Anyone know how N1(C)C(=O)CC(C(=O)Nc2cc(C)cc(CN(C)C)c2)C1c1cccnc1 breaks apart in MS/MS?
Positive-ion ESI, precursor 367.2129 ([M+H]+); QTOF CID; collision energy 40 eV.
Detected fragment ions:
- (216.102,100) [C13H14NO2+]
- (175.087,82) [C10H11N2O+]
- (134.097,65) [C9H12N+]
- (188.108,57) [C12H14NO+]
- (118.066,39) [C8H8N+]
- (147.093,24) [C9H11N2+]
- (107.061,20) [C6H7N2+]
